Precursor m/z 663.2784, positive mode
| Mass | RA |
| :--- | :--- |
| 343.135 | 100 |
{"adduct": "[2M+Na]+", "neutral_mass": "320.1449", "formula": "C16H18F2N4O", "rdbe": "9", "instrument": "Bruker timsTOF Pro 2", "collision_energy": "40 eV", "ccs": "251.9"}
